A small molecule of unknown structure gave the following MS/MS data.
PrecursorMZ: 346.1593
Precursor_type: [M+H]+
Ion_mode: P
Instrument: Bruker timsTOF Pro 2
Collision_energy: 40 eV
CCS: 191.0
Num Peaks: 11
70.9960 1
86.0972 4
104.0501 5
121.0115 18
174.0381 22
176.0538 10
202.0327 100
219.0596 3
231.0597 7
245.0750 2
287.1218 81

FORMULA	C18H23N3O2S
SMILES	CNC(=O)C(CC(C)C)NC(=O)c1sc(-c2ccccc2)nc1C
NAME	N,4-dimethyl-2-[(4-methyl-2-phenyl-1,3-thiazol-5-yl)formamido]pentanamide
